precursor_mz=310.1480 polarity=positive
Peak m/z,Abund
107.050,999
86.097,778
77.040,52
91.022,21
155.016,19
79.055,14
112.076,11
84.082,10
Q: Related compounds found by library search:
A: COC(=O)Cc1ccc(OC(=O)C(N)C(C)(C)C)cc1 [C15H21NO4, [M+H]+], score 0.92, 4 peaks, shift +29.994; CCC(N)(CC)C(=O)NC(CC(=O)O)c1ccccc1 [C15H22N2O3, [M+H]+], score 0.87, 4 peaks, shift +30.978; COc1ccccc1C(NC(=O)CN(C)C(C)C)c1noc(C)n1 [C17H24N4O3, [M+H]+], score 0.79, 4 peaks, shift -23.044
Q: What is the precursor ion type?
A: [M+H]+
Q: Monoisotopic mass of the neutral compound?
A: 309.1399
Q: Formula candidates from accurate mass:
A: C16H23NO3S (+2.8 ppm), C17H16FN5 (+5.7 ppm), C10H24N5O2PS (+6.1 ppm), C13H19N5O4 (-9.6 ppm); 25 CHNOPSFCl formulas within 10 ppm
Q: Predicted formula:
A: C16H23NO3S
Q: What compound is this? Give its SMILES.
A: c1(CC(=O)N(CC)C2CC2)ccc(S(=O)(=O)C(C)C)cc1
Q: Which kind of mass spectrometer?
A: Bruker timsTOF Pro 2
Q: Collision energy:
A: 40 eV
Q: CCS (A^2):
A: 179.4
